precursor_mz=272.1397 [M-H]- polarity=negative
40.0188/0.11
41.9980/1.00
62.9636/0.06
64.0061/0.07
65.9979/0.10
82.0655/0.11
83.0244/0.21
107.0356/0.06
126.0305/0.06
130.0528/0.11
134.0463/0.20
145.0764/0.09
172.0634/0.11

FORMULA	C15H19N3O2
PRECURSOR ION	C15H18N3O2-
SMILES	CC(Nc1cc(=O)n(C(C)C)c(=O)[nH]1)c1ccccc1
NAME	Mavacamten
INSTRUMENT	Orbitrap ID-X
COLLISION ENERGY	NCE 60%
